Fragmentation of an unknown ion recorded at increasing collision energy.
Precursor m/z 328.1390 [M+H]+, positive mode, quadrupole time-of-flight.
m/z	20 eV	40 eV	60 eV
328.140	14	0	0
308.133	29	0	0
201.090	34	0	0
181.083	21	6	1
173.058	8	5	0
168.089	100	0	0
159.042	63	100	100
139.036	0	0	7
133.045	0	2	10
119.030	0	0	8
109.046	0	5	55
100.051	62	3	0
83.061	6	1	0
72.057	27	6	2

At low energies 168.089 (C6H10N5O+) dominates the spectrum; 159.042 (C8H6F3+) does so at high energies.
{"fragments": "308.133 C14H16F2N5O+, 201.090 C11H12F3+, 168.089 C6H10N5O+, 159.042 C8H6F3+", "formula": "C14H16F3N5O", "smiles": "CC(C)(Cc1ccc(C(F)(F)F)cc1)NC(=O)Cn1cnnn1"}
